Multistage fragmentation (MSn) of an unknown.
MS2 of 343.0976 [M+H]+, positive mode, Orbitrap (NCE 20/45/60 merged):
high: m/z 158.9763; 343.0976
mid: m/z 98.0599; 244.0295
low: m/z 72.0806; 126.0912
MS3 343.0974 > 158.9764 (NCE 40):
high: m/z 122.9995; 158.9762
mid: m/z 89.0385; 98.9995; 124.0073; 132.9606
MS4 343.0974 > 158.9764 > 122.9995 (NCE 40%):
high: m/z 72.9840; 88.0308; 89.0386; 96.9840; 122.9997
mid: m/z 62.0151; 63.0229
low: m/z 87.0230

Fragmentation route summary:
C16H21Cl2N2O2+ -(C9H16N2O2)-> C7H5Cl2+ -(ClH)-> C7H4Cl+
Candidate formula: C16H20Cl2N2O2
Compound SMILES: O=C(C1CN(Cc2ccc(Cl)cc2Cl)CCO1)N1CCCC1
